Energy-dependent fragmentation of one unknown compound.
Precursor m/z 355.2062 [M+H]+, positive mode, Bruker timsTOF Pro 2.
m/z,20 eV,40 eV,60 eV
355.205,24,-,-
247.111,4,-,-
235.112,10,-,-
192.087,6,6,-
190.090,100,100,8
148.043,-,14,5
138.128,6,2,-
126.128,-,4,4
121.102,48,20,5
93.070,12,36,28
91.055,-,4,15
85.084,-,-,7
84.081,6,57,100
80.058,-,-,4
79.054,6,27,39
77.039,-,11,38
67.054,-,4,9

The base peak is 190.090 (C8H16NO2S+) when the collision energy is low and 84.081 (C5H10N+) when it is high.
formula: C18H30N2O3S
smiles: C1(C2N(C(=O)C3CCCCN3S(=O)(=O)CCC)CC23CCC3)CC1
